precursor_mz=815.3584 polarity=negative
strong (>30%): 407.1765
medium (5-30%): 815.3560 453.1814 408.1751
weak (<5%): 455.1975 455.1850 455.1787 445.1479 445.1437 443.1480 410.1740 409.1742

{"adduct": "[2M-H]-", "neutral_mass": "408.1831", "formula": "C19H28N4O4S", "instrument": "Bruker timsTOF Pro 2", "collision_energy": "20 eV", "ccs": "275.7"}
